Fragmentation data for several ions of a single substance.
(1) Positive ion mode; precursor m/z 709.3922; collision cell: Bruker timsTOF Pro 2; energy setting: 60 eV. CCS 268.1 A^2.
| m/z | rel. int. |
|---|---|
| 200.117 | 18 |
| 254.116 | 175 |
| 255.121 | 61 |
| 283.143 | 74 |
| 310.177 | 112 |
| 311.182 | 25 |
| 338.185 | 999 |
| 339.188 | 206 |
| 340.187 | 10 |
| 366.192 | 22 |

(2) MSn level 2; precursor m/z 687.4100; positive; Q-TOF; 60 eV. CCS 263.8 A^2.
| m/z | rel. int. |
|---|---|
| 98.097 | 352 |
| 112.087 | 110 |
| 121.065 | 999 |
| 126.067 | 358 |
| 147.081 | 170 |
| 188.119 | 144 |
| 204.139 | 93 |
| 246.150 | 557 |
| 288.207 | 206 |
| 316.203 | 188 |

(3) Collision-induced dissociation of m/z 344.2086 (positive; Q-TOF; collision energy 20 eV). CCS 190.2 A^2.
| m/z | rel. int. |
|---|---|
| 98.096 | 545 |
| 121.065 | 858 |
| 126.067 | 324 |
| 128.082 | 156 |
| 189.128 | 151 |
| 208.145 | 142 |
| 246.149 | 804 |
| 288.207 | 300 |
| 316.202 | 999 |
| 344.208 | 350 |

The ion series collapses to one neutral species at 343.2015 from 709.3922 as [2M+Na]+, 343.2014 from 687.4100 as [2M+H]+, 343.2013 from 344.2086 as [M+H]+.
Determine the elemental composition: C18H25N5O2
Determine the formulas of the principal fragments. from the [2M+H]+ precursor, 246.150 C15H20NO2+; 204.139 C13H18NO+; 147.081 C10H11O+; 121.065 C8H9O+; 98.097 C6H12N+
Best-matching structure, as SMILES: CCc1nnnn1CC(=O)N1CCCCCC1c1ccc(OC)cc1
